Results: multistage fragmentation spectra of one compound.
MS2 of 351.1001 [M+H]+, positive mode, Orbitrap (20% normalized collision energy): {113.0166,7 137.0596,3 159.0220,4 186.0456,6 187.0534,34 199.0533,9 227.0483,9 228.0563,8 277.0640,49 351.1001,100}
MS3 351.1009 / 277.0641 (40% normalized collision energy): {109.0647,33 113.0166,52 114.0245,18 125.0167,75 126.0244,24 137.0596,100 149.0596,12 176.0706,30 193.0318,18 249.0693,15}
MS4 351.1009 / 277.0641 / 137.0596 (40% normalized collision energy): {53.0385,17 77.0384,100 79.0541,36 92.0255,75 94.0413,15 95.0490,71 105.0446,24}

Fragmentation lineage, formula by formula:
C16H19N2O5S+, minus C3H6O2 gives C13H13N2O3S+, minus C5H4N2OS gives C8H9O2+
{"formula": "C16H18N2O5S", "smiles": "CCOC(=O)Cc1csc(NC(=O)COc2ccc(OC)cc2)n1"}
